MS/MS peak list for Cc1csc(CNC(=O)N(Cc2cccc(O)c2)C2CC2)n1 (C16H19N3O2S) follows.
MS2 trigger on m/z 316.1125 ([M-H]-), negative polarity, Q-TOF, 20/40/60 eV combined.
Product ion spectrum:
98.0073, int 0.616 (C4H4NS-)
106.0430, int 0.802
107.0510, int 0.215 (C7H7O-)
118.0288, int 0.090 (C7H4NO-)
118.0331, int 0.024
134.0597, int 0.151 (C8H8NO-)
134.0642, int 0.029
153.0126, int 0.323 (C6H5N2OS-)
162.0924, int 1.000 (C10H12NO-)
316.1125, int 0.799 (C16H18N3O2S-)
Ion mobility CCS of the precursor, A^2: 178.2
